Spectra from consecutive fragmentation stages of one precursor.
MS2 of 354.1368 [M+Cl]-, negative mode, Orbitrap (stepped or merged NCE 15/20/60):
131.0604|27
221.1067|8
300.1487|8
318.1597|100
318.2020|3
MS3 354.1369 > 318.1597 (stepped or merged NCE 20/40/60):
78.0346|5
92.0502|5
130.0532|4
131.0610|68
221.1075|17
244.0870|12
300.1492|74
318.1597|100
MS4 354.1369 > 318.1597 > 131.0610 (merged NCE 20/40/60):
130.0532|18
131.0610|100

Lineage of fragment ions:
C20H21ClN3O- -(ClH)-> C20H20N3O- -(C12H13NO)-> C8H7N2-
- Which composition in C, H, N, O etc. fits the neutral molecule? C20H21N3O
- Which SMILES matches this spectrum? CC1(C)CC(=O)C2=C(C1)Nc1ccccc1NC2c1ccccn1
